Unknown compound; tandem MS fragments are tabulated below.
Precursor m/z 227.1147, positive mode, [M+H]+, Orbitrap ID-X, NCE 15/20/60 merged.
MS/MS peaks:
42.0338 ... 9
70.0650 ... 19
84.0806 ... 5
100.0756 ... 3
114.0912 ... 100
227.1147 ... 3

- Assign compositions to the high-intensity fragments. 114.0912 C6H12NO+; 100.0756 C5H10NO+; 84.0806 C5H10N+; 70.0650 C4H8N+; 42.0338 C2H4N+
- State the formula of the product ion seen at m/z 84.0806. C5H10N+
- Precursor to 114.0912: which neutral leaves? C3H3N3O2
- Which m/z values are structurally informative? 100.0756 = methylene-morpholinium
- From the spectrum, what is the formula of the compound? C9H14N4O3
- Number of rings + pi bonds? 5
- Predicted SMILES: O=[N+]([O-])c1cncn1CCN1CCOCC1
- What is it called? Nimorazole
